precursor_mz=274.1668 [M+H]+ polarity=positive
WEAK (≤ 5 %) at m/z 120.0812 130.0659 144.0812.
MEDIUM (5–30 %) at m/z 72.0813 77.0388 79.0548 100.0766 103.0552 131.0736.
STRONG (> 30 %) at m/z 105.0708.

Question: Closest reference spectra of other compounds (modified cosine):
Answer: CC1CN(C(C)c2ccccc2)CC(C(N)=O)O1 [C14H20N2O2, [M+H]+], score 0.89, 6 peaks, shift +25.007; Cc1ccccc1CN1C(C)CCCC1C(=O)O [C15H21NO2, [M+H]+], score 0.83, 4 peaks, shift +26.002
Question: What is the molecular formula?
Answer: C14H19N5O
Question: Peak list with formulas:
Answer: 105.0708 C8H9+; 103.0552 C8H7+; 100.0766 C5H10NO+; 79.0548 C6H7+; 77.0388 C6H5+; 72.0813 C4H10N+
Question: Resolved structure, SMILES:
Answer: Cc1ccc(Cc2nnn(CC(=O)NC(C)C)n2)cc1
Question: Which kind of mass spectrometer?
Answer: Bruker timsTOF Pro 2
Question: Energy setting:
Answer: 40 eV
Question: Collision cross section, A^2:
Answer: 168.9
